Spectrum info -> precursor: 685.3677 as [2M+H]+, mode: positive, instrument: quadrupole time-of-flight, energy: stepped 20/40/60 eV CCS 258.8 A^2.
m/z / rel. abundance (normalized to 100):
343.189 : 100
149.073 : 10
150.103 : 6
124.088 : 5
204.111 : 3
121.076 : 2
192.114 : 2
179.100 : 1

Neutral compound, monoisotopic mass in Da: 342.1804. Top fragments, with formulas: 343.189 C17H23N6O2+; 150.103 C8H12N3+; 149.073 C8H9N2O+. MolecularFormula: C17H22N6O2. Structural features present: amide; lactam; pyridine; pyrazole. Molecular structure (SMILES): Cc1cc(N2CCC(NC(=O)c3ccnc(N(C)C)c3)C2=O)n(C)n1. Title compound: N-[1-(1,3-dimethyl-1H-pyrazol-5-yl)-2-oxopyrrolidin-3-yl]-2-(dimethylamino)pyridine-4-carboxamide.
